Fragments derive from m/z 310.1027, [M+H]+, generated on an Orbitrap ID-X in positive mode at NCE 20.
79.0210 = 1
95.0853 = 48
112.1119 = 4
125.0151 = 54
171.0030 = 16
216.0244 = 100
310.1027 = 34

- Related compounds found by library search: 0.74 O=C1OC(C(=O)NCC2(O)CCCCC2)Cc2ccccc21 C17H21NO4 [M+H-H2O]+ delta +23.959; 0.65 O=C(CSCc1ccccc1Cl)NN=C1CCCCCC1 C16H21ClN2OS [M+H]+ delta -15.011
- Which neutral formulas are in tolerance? C16H20ClNOS (0.0 ppm), C10H19ClF3NO4 (-0.2 ppm), C8H16ClN7O4 (+0.6 ppm); 23 CHNOPSFCl formulas within 5 ppm
- What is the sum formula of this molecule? C16H20ClNOS
- Ion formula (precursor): C16H21ClNOS+
- Top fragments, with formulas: 216.0244 C9H11ClNOS+; 125.0151 C7H6Cl+; 95.0853 C7H11+
- Number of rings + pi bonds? 7
- Structure, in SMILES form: O=C(CSCc1ccccc1Cl)NC1CC2CCC1C2
